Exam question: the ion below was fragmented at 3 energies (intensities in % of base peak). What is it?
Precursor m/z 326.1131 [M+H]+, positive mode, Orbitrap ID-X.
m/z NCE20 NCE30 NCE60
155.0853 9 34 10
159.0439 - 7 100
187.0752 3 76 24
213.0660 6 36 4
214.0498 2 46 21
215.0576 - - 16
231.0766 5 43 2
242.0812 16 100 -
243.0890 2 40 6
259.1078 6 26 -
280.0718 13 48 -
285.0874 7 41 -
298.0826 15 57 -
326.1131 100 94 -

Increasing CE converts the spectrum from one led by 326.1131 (C17H16N3O4+) to one led by 159.0439 (C10H7O2+).
Give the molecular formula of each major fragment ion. 298.0826 C15H12N3O4+; 285.0874 C15H13N2O4+; 280.0718 C15H10N3O3+; 259.1078 C14H15N2O3+; 243.0890 C14H13NO3+; 242.0812 C14H12NO3+; 231.0766 C12H11N2O3+; 215.0576 C12H9NO3+. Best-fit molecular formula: C17H15N3O4. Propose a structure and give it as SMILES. CCOC(=O)c1ccc(-c2ccc(C=NNC(=O)CC#N)o2)cc1. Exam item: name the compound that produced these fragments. ethyl 4-(5-{(E)-[2-(cyanoacetyl)hydrazinylidene]methyl}furan-2-yl)benzoate.
